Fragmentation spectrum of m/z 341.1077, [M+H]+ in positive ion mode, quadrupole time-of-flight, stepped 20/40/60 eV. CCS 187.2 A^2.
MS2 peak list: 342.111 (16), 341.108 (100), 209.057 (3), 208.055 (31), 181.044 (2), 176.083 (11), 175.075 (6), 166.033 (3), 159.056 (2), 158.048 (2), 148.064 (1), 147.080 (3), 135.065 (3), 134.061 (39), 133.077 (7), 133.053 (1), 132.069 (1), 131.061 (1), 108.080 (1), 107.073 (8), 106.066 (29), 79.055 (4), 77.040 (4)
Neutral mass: 340.0994. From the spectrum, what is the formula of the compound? C17H16N4O2S. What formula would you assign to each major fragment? 208.055 C9H10N3OS+; 134.061 C8H8NO+; 133.077 C8H9N2+; 106.066 C7H8N+; 79.055 C6H7+. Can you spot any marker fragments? 77.040 = phenyl. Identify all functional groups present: amide, methoxy, benzene ring, pyridine. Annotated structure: n1sc(NC(=O)c2ccc(C)nc2C)nc1-c1cccc(OC)c1.
